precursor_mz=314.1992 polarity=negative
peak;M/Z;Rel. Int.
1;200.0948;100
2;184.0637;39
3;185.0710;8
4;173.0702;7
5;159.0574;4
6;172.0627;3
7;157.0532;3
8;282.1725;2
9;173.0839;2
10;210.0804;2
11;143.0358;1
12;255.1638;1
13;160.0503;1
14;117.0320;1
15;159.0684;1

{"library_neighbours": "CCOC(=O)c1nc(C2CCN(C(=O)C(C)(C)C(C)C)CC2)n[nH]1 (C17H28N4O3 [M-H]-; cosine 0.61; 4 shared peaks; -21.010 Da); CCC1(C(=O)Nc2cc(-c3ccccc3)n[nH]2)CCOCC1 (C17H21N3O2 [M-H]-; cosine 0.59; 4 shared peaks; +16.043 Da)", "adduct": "[M-H]-", "formula": "C17H25N5O", "precursor_ion": "C17H24N5O-", "name": "N4-(2,2-diethyl-3-methoxycyclobutyl)-N4-methylpyrido[2,3-d]pyrimidine-4,7-diamine", "smiles": "CCC1(CC)C(OC)CC1N(C)c1ncnc2nc(N)ccc12", "instrument": "Bruker timsTOF Pro 2", "collision_energy": "40 eV", "ccs": "181.1"}
